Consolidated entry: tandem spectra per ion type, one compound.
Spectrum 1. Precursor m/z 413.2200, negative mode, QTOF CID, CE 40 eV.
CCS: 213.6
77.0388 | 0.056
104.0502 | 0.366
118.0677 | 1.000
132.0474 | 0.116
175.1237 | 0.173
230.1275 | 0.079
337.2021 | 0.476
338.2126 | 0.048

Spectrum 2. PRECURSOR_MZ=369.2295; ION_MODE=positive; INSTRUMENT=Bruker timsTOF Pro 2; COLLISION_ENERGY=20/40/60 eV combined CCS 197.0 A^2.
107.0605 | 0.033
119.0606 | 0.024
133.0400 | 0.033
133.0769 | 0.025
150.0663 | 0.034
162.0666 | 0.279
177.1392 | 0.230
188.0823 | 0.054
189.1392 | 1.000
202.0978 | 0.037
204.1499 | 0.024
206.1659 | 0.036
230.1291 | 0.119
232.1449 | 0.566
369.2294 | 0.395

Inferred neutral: 368.2218 from 413.2200 as [M+HCOO]-; 368.2222 from 369.2295 as [M+H]+
formula	C21H28N4O2
fragments	from the [M+H]+ precursor, 232.1449 C13H18N3O+; 230.1291 C13H16N3O+; 189.1392 C12H17N2+; 177.1392 C11H17N2+; 162.0666 C8H8N3O+
smiles	CC1CCN(c2ccc(CNC(=O)NC(CO)c3ccccc3)cn2)CC1
